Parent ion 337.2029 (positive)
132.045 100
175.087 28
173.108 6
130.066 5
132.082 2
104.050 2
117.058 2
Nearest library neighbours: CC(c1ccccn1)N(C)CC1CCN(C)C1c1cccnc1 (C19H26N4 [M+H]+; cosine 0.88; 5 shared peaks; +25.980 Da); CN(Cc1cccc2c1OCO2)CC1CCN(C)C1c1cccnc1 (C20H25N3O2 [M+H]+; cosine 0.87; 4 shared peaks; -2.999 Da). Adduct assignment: [M+H]+. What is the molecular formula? C20H24N4O. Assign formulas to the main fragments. 175.087 C10H11N2O+; 173.108 C11H13N2+; 132.045 C8H6NO+; 130.066 C9H8N+. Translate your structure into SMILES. C1(c2cccnc2)C(CN(C)Cc2nc3ccccc3o2)CCN1C. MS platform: Bruker timsTOF Pro 2. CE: 40 eV. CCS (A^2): 178.8.
